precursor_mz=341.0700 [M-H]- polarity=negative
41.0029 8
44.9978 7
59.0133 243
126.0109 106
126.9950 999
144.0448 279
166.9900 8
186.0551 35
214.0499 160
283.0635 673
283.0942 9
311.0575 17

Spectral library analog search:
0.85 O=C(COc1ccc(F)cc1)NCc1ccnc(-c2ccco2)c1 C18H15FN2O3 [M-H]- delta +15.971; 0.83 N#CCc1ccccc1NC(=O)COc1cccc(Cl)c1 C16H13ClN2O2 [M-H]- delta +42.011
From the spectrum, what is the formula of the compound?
C18H15ClN2O3
Key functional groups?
amide; benzene ring; pyridine; furan; aryl chloride
Can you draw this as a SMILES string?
O=C(COc1ccc(Cl)cc1)NCc1cncc(-c2ccco2)c1
Instrument:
Orbitrap ID-X
Collision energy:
NCE 30%
